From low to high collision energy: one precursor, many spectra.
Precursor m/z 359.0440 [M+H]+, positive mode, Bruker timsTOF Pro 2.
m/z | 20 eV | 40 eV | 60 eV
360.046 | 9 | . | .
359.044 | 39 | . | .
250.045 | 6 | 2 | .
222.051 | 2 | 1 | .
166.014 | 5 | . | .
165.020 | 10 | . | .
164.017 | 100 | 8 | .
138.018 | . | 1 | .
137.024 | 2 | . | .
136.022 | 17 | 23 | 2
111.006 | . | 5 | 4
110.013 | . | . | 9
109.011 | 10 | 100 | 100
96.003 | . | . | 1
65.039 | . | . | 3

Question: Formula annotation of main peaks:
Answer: 164.017 C8H6NOS+, 136.022 C7H6NS+
Question: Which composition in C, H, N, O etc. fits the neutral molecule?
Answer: C16H11FN4OS2
Question: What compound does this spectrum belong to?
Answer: 3-(2-fluorophenyl)-5-({[2-(thiophen-2-yl)-1,3-oxazol-4-yl]methyl}sulfanyl)-4H-1,2,4-triazole
Question: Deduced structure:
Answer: Fc1ccccc1-c1nnc(SCc2coc(-c3cccs3)n2)[nH]1
